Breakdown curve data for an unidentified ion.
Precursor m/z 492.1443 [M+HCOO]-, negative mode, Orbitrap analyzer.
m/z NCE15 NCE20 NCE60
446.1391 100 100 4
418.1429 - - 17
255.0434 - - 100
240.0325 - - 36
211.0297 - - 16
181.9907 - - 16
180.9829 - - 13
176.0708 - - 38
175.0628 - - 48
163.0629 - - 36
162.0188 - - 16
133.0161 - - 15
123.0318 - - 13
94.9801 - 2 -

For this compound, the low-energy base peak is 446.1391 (C21H24N3O6S-) and the high-energy base peak is 255.0434 (C10H11N2O4S-).
Q: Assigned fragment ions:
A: 446.1391 C21H24N3O6S-, 418.1429 C20H24N3O5S-, 255.0434 C10H11N2O4S-, 240.0325 C10H10NO4S-, 181.9907 C7H4NO3S-, 176.0708 C10H10NO2-, 163.0629 C9H9NO2-, 133.0161 C7H3NO2-
Q: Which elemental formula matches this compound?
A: C21H25N3O6S
Q: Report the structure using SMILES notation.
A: CCC1Oc2ccc(S(=O)(=O)N3CCC(C(=O)NCc4ccco4)CC3)cc2NC1=O
Q: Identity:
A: 1-[(2-ETHYL-3-OXO-3,4-DIHYDRO-2H-1,4-BENZOXAZIN-6-YL)SULFONYL]-N-[(FURAN-2-YL)METHYL]PIPERIDINE-4-CARBOXAMIDE
